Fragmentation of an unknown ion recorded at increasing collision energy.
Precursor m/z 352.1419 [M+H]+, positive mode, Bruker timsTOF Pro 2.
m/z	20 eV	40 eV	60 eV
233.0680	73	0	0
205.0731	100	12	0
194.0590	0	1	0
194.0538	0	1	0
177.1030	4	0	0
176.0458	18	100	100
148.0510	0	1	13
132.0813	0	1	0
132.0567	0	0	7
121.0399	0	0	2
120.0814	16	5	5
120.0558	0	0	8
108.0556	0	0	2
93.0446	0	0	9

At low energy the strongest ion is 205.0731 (C9H9N4O2+), but at high energy 176.0458 (C8H6N3O2+) outgrows it.
Fragment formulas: 233.0680 C10H9N4O3+; 205.0731 C9H9N4O2+; 176.0458 C8H6N3O2+; 148.0510 C7H6N3O+; 120.0814 C8H10N+. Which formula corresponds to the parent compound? C18H17N5O3. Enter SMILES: Cn1ncc2c(O)c(C(=O)NCC(=O)N3CCc4ccccc43)cnc21.
